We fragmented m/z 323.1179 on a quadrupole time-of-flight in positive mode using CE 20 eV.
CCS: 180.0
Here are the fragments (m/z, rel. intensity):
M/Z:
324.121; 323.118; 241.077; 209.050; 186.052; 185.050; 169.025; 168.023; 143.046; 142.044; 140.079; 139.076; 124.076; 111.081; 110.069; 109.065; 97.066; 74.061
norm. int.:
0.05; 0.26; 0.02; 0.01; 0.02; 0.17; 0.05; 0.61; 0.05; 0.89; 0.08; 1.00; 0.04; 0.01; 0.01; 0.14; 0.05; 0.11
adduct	[M+H]+
formula	C14H18N4O3S
smiles	C(OC)C(NC(=O)Nc1nnc(C2CC2)s1)c1ccc(C)o1
